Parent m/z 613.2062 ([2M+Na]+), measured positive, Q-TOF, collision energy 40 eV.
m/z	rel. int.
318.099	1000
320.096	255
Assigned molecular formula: C14H18ClN3O2
Index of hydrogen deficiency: 7
